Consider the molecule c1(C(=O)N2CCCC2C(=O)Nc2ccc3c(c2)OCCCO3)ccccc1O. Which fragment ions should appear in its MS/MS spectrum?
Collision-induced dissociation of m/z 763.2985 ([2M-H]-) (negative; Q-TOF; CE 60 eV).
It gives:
144.0463:19.5 C9H6NO-
172.0822:12.9
190.0893:21.4 C11H12NO2-
231.1133:11.4 C13H15N2O2-
261.1267:100.0
284.0927:4.4
381.1456:40.6 C21H21N2O5-
